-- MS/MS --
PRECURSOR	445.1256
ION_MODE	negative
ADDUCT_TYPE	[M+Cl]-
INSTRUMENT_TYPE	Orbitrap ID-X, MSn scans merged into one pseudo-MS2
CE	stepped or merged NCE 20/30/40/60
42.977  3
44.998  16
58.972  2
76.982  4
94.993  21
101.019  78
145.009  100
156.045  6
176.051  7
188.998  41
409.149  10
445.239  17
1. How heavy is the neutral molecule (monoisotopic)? 410.1566
2. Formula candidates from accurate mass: C19H21F3N4O3 (-0.9 ppm), C10H23F4N8O3P (-1.2 ppm), C15H30Cl2F2N2O4 (+2.8 ppm), C12H27ClN10S2 (+2.9 ppm); 82 CHNOPSFCl formulas within 5 ppm
3. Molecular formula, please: C19H21F3N4O3
4. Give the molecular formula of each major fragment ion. 409.149 C19H20F3N4O3-, 176.051 C10H7FNO-
5. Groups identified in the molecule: amide, benzene ring, morpholine, pyrazole, trifluoromethyl
6. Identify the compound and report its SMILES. O=C(Nc1ccn(CC(=O)N2CCOCC2)n1)c1ccccc1CCC(F)(F)F
